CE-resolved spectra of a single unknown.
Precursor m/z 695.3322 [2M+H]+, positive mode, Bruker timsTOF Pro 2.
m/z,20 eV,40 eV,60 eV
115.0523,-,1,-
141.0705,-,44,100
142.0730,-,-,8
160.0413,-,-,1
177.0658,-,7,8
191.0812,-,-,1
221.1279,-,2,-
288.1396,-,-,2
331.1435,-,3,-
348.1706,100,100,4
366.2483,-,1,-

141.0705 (C11H9+) becomes the base peak at high energy, while 348.1706 (C21H22N3O2+) holds that role at low energy.
Deduce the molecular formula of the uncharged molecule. C21H21N3O2. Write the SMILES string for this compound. CN(Cc1ccc2ccccc2c1)C(=O)c1ccc(CNC(N)=O)cc1.
